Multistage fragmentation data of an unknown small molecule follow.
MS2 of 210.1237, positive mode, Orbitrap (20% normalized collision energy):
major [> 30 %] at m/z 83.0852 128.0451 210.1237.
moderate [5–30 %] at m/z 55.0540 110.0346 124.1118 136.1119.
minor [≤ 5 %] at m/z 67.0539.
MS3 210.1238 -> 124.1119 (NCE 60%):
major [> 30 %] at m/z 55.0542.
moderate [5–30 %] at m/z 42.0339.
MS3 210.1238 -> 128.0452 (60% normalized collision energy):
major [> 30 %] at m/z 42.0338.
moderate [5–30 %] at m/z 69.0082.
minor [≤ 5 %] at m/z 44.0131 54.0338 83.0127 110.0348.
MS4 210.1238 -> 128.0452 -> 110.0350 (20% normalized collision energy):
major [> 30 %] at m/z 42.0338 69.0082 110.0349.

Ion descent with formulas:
C10H16N3O2+ -(C6H10)-> C4H6N3O2+ -(H2O)-> C4H4N3O+
Question: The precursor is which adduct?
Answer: [M+H]+
Question: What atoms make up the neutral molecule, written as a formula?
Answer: C10H15N3O2
Question: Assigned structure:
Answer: C(=O)(O)c1nnn(CC2CCCC2)c1C
